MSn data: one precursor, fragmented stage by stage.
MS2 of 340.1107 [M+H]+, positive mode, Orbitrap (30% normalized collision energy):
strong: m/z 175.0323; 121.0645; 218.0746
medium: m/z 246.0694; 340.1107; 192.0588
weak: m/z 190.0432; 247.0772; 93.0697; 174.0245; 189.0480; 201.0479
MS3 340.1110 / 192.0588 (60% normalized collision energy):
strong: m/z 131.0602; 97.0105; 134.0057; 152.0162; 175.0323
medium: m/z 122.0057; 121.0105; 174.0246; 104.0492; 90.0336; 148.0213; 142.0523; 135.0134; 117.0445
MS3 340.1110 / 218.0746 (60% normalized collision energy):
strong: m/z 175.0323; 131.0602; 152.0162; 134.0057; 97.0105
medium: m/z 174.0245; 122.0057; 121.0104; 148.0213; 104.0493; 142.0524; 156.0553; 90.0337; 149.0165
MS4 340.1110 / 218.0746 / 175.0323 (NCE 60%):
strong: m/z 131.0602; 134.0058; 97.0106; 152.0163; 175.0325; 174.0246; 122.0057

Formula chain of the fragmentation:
C18H18N3O2S+, minus C9H8O2 gives C9H10N3S+
C18H18N3O2S+, minus C7H6O2 gives C11H12N3S+, minus C2H5N gives C9H7N2S+
Determine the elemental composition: C18H17N3O2S
Suggested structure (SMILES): CC(Oc1ccccc1)C(=O)NCc1nccnc1-c1ccsc1
